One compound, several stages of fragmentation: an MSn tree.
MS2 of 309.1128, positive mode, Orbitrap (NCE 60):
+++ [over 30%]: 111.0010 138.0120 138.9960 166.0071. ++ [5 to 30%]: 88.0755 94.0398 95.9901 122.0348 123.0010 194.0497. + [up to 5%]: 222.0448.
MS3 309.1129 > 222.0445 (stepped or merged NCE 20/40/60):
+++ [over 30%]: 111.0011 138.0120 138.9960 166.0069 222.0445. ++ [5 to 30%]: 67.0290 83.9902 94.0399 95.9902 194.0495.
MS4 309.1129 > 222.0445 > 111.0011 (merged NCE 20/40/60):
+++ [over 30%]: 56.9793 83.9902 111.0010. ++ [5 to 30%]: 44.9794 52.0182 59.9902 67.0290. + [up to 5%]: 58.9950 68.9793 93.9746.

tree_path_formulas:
C12H17N6O2S+ -(C4H9NO)-> C8H8N5OS+
{"adduct": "[M+H]+", "formula": "C12H16N6O2S", "smiles": "CCn1nnc2c(SCC(=O)N3CCOCC3)ncnc21"}
